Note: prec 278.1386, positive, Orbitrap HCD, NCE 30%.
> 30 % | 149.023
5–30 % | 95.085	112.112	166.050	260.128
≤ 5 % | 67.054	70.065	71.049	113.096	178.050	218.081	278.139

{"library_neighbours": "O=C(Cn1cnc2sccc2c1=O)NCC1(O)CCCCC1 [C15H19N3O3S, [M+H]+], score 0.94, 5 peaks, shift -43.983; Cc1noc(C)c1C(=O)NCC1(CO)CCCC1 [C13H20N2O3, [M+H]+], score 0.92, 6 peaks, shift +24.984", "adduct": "[M+H]+", "candidate_formulas": "C15H19NO4 (-0.3 ppm), C8H19N7O2S (-2.8 ppm), C10H20ClN5O2 (+2.8 ppm), C12H20FNO5 (-4.4 ppm); 9 CHNOPSFCl formulas within 5 ppm", "formula": "C15H19NO4", "fragments": "260.128 C15H18NO3+; 166.050 C8H8NO3+; 149.023 C8H5O3+; 112.112 C7H14N+; 95.085 C7H11+", "rdbe": "7", "smiles": "c1(C(=O)O)ccc(C(=O)N2CCCC2CCCO)cc1"}
